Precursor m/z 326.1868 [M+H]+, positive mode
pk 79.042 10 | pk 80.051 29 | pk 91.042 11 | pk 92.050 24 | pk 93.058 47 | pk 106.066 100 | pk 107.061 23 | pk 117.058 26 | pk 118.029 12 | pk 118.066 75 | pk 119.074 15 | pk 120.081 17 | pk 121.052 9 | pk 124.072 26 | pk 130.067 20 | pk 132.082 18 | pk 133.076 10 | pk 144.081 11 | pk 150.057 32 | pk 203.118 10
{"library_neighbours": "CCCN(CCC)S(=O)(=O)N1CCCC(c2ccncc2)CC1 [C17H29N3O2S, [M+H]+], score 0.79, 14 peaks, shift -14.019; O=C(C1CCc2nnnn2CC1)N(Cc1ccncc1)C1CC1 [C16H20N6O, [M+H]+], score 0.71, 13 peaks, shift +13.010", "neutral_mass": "325.1790", "formula": "C19H23N3O2", "fragments": "150.057 C8H8NO2+; 118.066 C8H8N+; 117.058 C8H7N+; 107.061 C6H7N2+; 106.066 C7H8N+; 93.058 C6H7N+; 92.050 C6H6N+; 80.051 C5H6N+", "smiles": "COc1ccc(CC(=O)N2CCCCCC2c2ccncc2)nc1", "instrument": "Bruker timsTOF Pro 2", "collision_energy": "60 eV", "ccs": "257.8"}
